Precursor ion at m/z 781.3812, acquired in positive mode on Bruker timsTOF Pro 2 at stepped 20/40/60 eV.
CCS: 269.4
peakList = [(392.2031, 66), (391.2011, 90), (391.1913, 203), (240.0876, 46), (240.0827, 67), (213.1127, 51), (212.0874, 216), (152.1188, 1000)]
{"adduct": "[2M+H]+", "neutral_mass": "390.1867", "precursor_ion": "C40H49F4N8O4+", "fragments": "152.1188 C8H14N3+", "formula": "C20H24F2N4O2", "rdbe": "10", "groups": "amide, benzene ring, piperidine, pyrazole, aryl fluoride", "smiles": "O=C(NC(C(=O)N1CCC(c2ccn[nH]2)CC1)C(C)C)c1c(F)cccc1F"}
